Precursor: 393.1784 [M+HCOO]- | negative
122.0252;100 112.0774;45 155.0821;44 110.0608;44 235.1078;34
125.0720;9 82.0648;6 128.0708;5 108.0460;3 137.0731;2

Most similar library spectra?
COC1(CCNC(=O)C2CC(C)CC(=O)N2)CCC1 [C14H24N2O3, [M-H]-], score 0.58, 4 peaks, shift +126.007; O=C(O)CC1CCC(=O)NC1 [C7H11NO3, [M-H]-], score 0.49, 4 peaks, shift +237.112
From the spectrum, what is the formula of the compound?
C17H24N4O4
Assign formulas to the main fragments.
155.0821 C7H11N2O2-; 122.0252 C6H4NO2-; 112.0774 C6H10NO-
Canonical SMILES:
o1nc(C(C)C)nc1C(NC(=O)NCc1ccoc1)C1CCOCC1
Proposed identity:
3-[(furan-3-yl)methyl]-1-[(oxan-4-yl)[3-(propan-2-yl)-1,2,4-oxadiazol-5-yl]methyl]urea
MS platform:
Bruker timsTOF Pro 2
Collision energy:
40 eV
Collision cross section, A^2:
198.9
